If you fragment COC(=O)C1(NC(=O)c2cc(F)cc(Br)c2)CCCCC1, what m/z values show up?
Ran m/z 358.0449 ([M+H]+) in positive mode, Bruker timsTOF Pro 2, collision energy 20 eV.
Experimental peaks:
large, above 30% of base peak | 298.024 [C13H14BrFNO+]
medium, 5-30% | 200.935 [C7H3BrFO+], 326.019 [C14H14BrFNO2+]
small, below 5% | 141.091 [C8H13O2+], 358.046 [C15H18BrFNO3+]
Ion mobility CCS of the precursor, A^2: 171.3
